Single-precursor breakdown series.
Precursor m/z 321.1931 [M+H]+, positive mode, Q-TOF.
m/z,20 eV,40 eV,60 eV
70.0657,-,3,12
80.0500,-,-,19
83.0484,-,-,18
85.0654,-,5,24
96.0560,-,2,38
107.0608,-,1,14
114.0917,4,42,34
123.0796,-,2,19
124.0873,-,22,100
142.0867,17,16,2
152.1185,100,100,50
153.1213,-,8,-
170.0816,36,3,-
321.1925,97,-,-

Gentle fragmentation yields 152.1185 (C8H14N3+) as the main ion, while stronger fragmentation makes 124.0873 (C6H10N3+) the main ion.
{"fragments": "170.0816 C8H12NO3+, 152.1185 C8H14N3+, 142.0867 C7H12NO2+, 124.0873 C6H10N3+, 114.0917 C6H12NO+, 107.0608 C6H7N2+, 85.0654 C5H9O+, 83.0484 C5H7O+", "formula": "C16H24N4O3", "smiles": "CCn1nc(NC(=O)CN2CCCCC(O)C2=O)cc1C1CC1"}
